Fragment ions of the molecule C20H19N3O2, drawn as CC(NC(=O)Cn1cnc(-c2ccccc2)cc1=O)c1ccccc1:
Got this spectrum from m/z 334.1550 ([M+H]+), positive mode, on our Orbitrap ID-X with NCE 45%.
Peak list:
**+++ (> 30 %)** 105.070 [C8H9+]	173.071 [C10H9N2O+]
**++ (5–30 %)** 55.018 [C3H3O+]	117.070	146.060 [C9H8NO+]	185.071 [C11H9N2O+]	203.082	213.066 [C12H9N2O2+]	334.156 [C20H20N3O2+]
**+ (≤ 5 %)** 230.093 [C12H12N3O2+]
